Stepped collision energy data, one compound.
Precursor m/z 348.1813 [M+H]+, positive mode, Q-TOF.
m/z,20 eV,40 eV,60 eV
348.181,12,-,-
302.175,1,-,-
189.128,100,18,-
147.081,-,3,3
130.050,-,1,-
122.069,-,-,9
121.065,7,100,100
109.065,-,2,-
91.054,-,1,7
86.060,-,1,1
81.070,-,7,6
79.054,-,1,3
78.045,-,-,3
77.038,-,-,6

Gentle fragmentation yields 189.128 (C13H17O+) as the main ion, while stronger fragmentation makes 121.065 (C8H9O+) the main ion.
FORMULA: C19H25NO5
SMILES: COc1ccc(C2(C(=O)N3CCOC(C(=O)O)C3)CCCCC2)cc1
NAME: 4-[1-(4-methoxyphenyl)cyclohexanecarbonyl]morpholine-2-carboxylic acid
